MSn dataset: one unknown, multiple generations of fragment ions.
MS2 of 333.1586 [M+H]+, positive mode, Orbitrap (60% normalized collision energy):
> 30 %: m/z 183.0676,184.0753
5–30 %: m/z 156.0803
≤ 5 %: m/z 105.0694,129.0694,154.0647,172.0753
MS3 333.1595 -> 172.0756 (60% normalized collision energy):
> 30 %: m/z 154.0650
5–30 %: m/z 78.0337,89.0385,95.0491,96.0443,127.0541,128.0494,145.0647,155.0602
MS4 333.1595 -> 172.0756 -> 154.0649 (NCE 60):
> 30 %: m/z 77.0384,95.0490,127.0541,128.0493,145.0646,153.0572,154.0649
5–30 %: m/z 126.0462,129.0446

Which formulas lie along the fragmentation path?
C21H21N2O2+ -(C10H11NO)-> C11H10NO+ -(H2O)-> C11H8N+
{"formula": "C21H20N2O2", "smiles": "Cc1cccc(CC(=O)NCc2cccc(Oc3ccccn3)c2)c1"}
